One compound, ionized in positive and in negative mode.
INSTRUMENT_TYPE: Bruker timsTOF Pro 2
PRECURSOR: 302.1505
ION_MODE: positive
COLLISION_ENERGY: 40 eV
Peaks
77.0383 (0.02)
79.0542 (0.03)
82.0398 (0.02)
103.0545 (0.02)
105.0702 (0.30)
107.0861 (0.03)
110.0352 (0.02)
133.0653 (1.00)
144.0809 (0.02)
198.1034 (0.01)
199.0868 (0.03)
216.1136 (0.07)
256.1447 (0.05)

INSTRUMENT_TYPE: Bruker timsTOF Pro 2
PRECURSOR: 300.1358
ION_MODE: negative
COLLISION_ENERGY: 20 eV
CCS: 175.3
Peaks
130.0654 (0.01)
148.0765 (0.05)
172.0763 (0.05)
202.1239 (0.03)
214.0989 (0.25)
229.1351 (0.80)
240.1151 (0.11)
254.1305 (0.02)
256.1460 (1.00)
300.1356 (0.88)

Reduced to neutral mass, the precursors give 301.1432 from 302.1505 as [M+H]+, 301.1431 from 300.1358 as [M-H]-.
- Write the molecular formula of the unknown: C16H19N3O3
- Label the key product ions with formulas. from the [M+H]+ precursor, 256.1447 C15H18N3O+; 216.1136 C12H14N3O+; 133.0653 C9H9O+; 107.0861 C8H11+; 105.0702 C8H9+
- Molecular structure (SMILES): Cc1cc(C)cc(C(=O)Nc2cnn(C(C)(C)C(=O)O)c2)c1
